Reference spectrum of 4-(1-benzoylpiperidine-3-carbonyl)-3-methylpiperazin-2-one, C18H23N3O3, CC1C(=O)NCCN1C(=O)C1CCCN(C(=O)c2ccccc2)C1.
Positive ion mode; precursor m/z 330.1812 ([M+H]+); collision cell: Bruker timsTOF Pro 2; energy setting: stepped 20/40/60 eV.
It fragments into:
dominant (>30%): 105.034 [C7H5O+] 216.103 [C13H14NO2+] 330.181 [C18H24N3O3+]. intermediate (5-30%): 77.039 [C6H5+] 188.108 [C12H14NO+]. minor (<5%): 302.188 [C17H24N3O2+].
Collision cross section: 180.5
